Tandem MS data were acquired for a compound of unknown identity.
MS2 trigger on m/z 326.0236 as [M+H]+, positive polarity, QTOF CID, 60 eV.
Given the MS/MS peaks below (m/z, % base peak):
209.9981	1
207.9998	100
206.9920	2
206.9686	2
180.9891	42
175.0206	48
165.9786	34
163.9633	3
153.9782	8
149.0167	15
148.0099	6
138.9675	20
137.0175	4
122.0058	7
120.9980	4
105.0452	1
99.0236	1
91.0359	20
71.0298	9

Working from [M+H]+: M = 326.0236 - 1.0073 = 325.0163 Da.
Of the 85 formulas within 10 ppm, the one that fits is C13H9F2N3OS2 (+2.5 ppm, RDBE 10).
Proposed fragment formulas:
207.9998 C8H6N3S2+, loss of C5H4F2O
91.0359 C4H5F2+, loss of C9H5N3OS2
71.0298 C4H4F+, loss of C9H6FN3OS2
Possible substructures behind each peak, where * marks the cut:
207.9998 *Nc1nc2ccc3scnc3c2s1
91.0359 *C1CC(F)(F)C1
Conclusion: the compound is O=C(Nc1nc2ccc3scnc3c2s1)C1CC(F)(F)C1, formula C13H9F2N3OS2.
